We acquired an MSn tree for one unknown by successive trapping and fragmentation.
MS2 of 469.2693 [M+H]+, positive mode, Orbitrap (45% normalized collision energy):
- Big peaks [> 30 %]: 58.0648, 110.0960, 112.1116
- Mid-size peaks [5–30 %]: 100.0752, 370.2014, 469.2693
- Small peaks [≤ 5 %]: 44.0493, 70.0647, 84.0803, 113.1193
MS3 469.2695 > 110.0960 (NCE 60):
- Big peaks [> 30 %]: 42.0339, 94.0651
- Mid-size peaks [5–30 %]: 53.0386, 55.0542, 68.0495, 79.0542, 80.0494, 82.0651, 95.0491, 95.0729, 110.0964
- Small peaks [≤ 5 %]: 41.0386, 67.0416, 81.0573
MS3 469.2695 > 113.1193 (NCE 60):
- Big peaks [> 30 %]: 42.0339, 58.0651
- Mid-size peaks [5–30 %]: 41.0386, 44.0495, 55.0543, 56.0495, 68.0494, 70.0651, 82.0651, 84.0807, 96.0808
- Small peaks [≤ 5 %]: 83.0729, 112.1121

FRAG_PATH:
C27H37N2O5+ -(C20H25NO5)-> C7H12N+
C27H37N2O5+ -(C20H22NO5)-> C7H15N+
1. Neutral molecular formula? C27H36N2O5
2. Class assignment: Organoheterocyclic compounds > Benzoxazepines
3. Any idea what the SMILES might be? CCC(=O)N1CCOc2c(cc(-c3ccc(OC)c(OC)c3)cc2OCC2CCCN(C)C2)C1
4. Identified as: I-CBP112
